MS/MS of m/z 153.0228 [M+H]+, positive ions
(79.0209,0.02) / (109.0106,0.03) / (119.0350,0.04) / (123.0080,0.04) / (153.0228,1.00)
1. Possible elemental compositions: C5H4N4S (-0.9 ppm), C4H6ClFN2O (+1.7 ppm), C6H10Cl2 (-2.8 ppm); 4 CHNOPSFCl formulas within 5 ppm
2. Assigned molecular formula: C5H4N4S
3. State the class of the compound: Imidazopyrimidines / Purines and purine derivatives
4. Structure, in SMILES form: [nH]1cnc2ncnc(S)c12
5. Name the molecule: mercaptopurine
6. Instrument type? Orbitrap ID-X
7. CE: 20% (normalized)
